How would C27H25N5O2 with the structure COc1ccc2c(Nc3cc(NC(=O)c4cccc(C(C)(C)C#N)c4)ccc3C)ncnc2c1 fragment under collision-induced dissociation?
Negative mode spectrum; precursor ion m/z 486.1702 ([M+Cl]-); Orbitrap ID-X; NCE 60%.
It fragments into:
# INTENSE (over 30%)
434.160 [C26H20N5O2-],420.145 [C25H18N5O2-]
# MODERATE (5 to 30%)
450.192 [C27H24N5O2-],419.150 [C26H19N4O2-],305.103,291.087,289.071,275.056
